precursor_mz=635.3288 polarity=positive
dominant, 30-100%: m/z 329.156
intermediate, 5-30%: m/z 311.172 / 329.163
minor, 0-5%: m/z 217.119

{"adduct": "[2M+Na]+", "formula": "C15H22N4O3", "instrument": "Bruker timsTOF Pro 2", "collision_energy": "40 eV", "ccs": "255.6"}
